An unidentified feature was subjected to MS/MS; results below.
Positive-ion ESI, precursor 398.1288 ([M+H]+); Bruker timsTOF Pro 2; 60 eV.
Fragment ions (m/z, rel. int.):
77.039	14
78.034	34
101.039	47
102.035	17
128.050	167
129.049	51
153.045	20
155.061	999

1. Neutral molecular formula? C19H19N5O3S
2. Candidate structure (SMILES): CCS(=O)(=O)N1CCc2c(ncn(Cc3cn4ccccc4c3C#N)c2=O)C1
